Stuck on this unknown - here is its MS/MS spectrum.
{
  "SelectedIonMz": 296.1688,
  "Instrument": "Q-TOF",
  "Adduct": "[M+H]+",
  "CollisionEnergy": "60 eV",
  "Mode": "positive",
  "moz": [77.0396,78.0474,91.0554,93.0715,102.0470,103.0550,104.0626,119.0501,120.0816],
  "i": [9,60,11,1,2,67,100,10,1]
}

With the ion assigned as [M+H]+, the free molecule has mass 296.1688 - 1.0073 = 295.1615.
Of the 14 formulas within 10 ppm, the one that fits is C16H25NO2S (+3.1 ppm, RDBE 5).
Proposed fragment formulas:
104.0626 C8H8+, loss of C8H18NO2S
103.0550 C8H7+, loss of C8H19NO2S
91.0554 C7H7+, loss of C9H19NO2S; benzyl/tropylium
78.0474 C6H6+, loss of C10H20NO2S
77.0396 C6H5+, loss of C10H21NO2S; phenyl
Candidate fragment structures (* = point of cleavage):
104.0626 *Cc1cccc(C*)c1
103.0550 *Cc1cccc(C*)c1
78.0474 *c1cccc(*)c1
77.0396 *c1cccc(*)c1
Identity: (1-cyclobutylpropyl)({[3-(methanesulfonylmethyl)phenyl]methyl})amine, C16H25NO2S, structure CCC(NCc1cccc(CS(C)(=O)=O)c1)C1CCC1.
Because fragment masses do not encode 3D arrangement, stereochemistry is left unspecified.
